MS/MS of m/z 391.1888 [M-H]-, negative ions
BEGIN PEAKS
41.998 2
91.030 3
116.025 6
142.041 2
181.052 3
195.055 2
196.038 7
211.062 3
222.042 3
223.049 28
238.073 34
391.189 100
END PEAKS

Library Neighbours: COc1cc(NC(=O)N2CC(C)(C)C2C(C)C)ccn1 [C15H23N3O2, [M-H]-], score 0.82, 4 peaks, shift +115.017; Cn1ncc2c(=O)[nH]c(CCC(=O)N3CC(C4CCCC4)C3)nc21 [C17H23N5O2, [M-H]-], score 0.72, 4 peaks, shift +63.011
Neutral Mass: 392.1961
Formula: C21H24N6O2
Fragments: 238.073 C12H8N5O-, 223.049 C11H5N5O-, 222.042 C11H4N5O-
Smiles: COC1C2CC3CN(C(=O)Nc4c(-c5cnn(C)c5)nc5ccccn45)C1C3C2
Instrument: Orbitrap ID-X
Collision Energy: merged NCE 20/60
